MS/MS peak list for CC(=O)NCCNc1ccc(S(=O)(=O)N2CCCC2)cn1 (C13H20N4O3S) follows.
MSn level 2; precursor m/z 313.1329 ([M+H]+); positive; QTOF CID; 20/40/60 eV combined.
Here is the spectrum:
313.134 (100, C13H21N4O3S+), 295.124 (58, C13H19N4O2S+), 242.060 (49, C9H12N3O3S+), 86.061 (27, C4H8NO+), 119.061 (19, C7H7N2+), 161.096 (15), 120.069 (14, C7H8N2+), 137.072 (13)
